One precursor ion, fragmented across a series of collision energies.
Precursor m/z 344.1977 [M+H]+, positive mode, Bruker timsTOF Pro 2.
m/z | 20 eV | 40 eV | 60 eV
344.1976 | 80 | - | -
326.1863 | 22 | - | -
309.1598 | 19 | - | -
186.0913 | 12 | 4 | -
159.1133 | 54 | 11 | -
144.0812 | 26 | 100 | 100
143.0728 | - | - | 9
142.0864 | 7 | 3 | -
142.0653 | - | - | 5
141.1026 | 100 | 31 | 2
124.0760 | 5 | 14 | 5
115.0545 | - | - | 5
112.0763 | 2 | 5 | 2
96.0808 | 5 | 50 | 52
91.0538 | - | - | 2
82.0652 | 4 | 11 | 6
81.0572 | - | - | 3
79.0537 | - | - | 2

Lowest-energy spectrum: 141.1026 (C7H13N2O+) on top. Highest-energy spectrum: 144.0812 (C10H10N+) on top.
Annotate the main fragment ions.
326.1863 C19H24N3O2+, 309.1598 C19H21N2O2+, 186.0913 C12H12NO+, 159.1133 C7H15N2O2+, 144.0812 C10H10N+, 141.1026 C7H13N2O+, 124.0760 C7H10NO+, 96.0808 C6H10N+
Formula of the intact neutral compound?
C19H25N3O3
Any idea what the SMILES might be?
C1CN(C(=O)CCc2c[nH]c3c(C)cccc23)CC(O)(CC(N)=O)C1
Can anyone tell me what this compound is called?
2-{3-hydroxy-1-[3-(7-methyl-1H-indol-3-yl)propanoyl]piperidin-3-yl}acetamide
